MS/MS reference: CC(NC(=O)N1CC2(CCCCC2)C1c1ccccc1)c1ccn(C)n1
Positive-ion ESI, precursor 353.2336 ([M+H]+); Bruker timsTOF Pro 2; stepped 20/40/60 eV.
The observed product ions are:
109.077,100[C6H9N2+]  152.083,34[C7H10N3O+]  181.109,10[C8H13N4O+]  245.166,3[C15H21N2O+]  353.234,3[C21H29N4O+]
